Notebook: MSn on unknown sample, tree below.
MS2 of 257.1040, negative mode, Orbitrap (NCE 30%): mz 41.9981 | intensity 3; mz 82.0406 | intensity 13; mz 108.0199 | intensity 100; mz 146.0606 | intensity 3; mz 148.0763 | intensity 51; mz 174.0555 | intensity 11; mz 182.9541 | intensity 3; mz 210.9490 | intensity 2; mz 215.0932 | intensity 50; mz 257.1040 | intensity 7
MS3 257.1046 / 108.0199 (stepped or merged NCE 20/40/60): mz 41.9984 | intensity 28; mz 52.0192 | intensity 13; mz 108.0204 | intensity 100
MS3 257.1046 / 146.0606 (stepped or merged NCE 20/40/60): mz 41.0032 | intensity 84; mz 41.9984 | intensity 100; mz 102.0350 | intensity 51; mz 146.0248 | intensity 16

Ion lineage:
C13H13N4O2-, minus C9H11NO gives C4H2N3O-
C13H13N4O2-, minus C4H5N3O gives C9H8NO-
{"adduct": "[M-H]-", "formula": "C13H14N4O2", "smiles": "CC(=O)NC(C(=O)Nc1ccn[nH]1)c1ccccc1"}
